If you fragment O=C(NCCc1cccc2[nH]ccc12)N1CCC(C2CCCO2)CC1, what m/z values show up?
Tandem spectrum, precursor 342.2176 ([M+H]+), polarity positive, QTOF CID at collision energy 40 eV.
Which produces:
71.049  10 "C4H7O+"
95.085  7 "C7H11+"
96.082  8 "C6H10N+"
109.101  7 "C8H13+"
138.128  41 "C9H16N+"
144.081  19 "C10H10N+"
156.139  100 "C9H18NO+"
182.118  6 "C10H16NO2+"
CCS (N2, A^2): 181.0
